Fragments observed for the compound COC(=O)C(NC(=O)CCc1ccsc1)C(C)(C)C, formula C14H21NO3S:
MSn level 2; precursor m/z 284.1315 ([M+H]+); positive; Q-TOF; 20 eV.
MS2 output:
strong (>30%): 86.0964 146.1182 224.1109
medium (5-30%): 97.0108 111.0266 252.1049
weak (<5%): 139.0214 284.1316
Collision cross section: 160.1
